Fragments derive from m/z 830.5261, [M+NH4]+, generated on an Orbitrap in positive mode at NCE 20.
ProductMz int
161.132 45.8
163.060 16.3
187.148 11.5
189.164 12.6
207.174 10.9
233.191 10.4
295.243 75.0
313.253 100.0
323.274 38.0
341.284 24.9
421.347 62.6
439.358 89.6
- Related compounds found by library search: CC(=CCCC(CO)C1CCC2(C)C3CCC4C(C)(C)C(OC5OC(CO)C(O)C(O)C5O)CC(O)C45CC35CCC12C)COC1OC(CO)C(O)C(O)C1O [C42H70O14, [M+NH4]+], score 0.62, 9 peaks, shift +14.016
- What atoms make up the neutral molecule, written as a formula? C43H72O14
- Interpreted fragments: 439.358 C30H47O2+, 421.347 C30H45O+, 313.253 C22H33O+, 295.243 C22H31+, 161.132 C12H17+
- What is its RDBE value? 8
- Structural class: Steroidal glycosides
- Origin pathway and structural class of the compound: Terpenoids; Triterpenoids
- State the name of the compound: Karaviloside V
- SMILES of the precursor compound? COC1C=C2C(CCC(OC3OC(CO)C(O)C(O)C3O)C2(C)C)C2(C)CCC3(C)C(C(C)C(O)C(C=C(C)C)OC4OC(CO)C(O)C(O)C4O)CCC3(C)C12
- From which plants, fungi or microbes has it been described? Momordica charantia
